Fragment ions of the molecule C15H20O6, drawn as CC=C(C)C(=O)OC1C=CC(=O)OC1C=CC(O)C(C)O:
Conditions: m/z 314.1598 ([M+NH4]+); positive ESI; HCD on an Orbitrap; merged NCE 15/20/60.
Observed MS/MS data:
55.054 [626]
79.054 [774]
83.049 [782]
91.054 [395]
95.049 [999]
107.049 [310]
119.049 [480]
135.044 [480]
137.060 [499]
161.060 [153]
179.071 [736]
279.123 [463]
